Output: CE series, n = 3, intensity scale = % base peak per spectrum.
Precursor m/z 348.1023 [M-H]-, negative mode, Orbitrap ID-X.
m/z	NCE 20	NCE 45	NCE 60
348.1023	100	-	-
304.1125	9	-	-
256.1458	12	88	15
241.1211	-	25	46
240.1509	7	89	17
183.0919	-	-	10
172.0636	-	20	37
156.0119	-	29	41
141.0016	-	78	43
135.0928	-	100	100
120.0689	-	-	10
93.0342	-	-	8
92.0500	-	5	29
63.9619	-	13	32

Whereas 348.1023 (C16H18N3O4S-) is the most intense fragment under gentle conditions, 135.0928 (C8H11N2-) prevails under harsh ones.
Question: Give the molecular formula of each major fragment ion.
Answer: 156.0119 C6H6NO2S-; 141.0016 C6H5O2S-; 135.0928 C8H11N2-; 92.0500 C6H6N-; 63.9619 O2S-
Question: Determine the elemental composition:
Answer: C16H19N3O4S
Question: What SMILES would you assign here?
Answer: c1ccc(S(=O)(=O)N2CCC(c3nc(C(=O)O)c(C)[nH]3)CC2)cc1
